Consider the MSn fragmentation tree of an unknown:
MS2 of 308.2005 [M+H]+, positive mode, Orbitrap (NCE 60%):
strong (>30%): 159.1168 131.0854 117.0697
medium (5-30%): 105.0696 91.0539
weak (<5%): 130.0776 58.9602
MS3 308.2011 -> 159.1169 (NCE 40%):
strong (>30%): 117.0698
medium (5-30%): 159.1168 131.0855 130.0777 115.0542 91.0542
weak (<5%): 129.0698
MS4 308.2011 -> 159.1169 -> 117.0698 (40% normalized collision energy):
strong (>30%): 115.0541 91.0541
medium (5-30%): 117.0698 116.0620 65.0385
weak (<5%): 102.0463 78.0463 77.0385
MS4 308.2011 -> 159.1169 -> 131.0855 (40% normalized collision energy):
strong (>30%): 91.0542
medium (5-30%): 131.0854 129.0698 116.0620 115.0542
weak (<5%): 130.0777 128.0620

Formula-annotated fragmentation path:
C21H26NO+ -(C9H11NO)-> C12H15+ -(C3H6)-> C9H9+
C21H26NO+ -(C9H11NO)-> C12H15+ -(C2H4)-> C10H11+
1. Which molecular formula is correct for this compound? C21H25NO
2. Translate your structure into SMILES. CC(NC(=O)CCc1ccccc1)c1ccc2c(c1)CCCC2
3. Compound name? 3-phenyl-N-[1-(5,6,7,8-tetrahydronaphthalen-2-yl)ethyl]propanamide
